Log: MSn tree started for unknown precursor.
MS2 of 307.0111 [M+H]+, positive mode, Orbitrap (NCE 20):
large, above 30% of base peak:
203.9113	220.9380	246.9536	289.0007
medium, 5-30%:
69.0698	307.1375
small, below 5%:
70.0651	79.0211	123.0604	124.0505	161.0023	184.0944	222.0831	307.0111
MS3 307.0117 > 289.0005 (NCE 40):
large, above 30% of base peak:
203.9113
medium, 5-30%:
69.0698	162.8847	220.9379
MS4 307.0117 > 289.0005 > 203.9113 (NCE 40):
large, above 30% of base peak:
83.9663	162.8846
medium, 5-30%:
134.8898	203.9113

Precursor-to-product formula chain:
C10H16BrN2O2S+ -(H2O)-> C10H14BrN2OS+ -(C5H11N)-> C5H3BrNOS+
- Top-ranked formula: C10H15BrN2O2S
- Can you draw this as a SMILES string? Cc1nsc(Br)c1C(=O)NC(C)CC(C)O
